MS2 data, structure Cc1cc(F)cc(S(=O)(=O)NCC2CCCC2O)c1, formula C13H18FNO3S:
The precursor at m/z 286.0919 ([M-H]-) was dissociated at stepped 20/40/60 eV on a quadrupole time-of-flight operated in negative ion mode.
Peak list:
large [above 30% of base peak]: 124.057,188.019,286.092. medium [5-30%]: 109.047,173.008. small [below 5%]: 79.982,89.040,104.051,125.041.
CCS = 165.7
